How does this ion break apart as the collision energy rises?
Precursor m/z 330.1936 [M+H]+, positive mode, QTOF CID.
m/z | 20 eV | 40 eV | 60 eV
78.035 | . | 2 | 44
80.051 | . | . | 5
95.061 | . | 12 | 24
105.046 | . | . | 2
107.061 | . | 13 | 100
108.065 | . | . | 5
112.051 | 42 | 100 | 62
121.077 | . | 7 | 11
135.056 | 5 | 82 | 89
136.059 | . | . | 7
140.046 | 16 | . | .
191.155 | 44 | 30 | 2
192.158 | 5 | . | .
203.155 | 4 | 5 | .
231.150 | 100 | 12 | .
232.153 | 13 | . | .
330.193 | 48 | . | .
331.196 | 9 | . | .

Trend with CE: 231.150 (C14H19N2O+) dominant early, 107.061 (C6H7N2+) dominant late.
Question: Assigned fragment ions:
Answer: 231.150 C14H19N2O+, 191.155 C12H19N2+, 140.046 C5H6N3O2+, 135.056 C7H7N2O+, 121.077 C7H9N2+, 112.051 C4H6N3O+, 107.061 C6H7N2+, 95.061 C5H7N2+
Question: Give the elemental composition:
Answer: C17H23N5O2
Question: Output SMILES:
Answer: O=C(Cn1ncn(C)c1=O)N(CC1CCCCC1)c1ccccn1
